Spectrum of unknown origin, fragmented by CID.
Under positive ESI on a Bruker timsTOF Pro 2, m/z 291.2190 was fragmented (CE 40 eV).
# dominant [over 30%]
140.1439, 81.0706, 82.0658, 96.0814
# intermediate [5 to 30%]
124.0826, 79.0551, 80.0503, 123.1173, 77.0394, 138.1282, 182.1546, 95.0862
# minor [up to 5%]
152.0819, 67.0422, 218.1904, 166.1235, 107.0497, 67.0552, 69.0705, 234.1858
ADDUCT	[M+H]+
NEUTRAL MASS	290.2107
FORMULA	C16H26N4O
SMILES	CC1CCC2(CCN(C(=O)CCCCc3c[nH]nn3)C2)C1
